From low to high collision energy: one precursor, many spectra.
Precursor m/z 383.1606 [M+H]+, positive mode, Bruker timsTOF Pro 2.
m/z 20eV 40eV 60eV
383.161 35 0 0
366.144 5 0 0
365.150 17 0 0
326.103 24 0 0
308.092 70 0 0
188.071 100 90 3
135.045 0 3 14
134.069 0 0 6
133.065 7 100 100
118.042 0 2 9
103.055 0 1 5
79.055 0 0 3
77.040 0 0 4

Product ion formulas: 365.150 C21H21N2O4+, 308.092 C18H14NO4+, 188.071 C11H10NO2+, 135.045 C8H7O2+
Which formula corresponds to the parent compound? C21H22N2O5
SMILES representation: O(C)c1ccc(-c2cnc(COc3cccc(C(=O)NCC(C)O)c3)o2)cc1
Compound: N-(2-hydroxypropyl)-3-{[5-(4-methoxyphenyl)-1,3-oxazol-2-yl]methoxy}benzamide
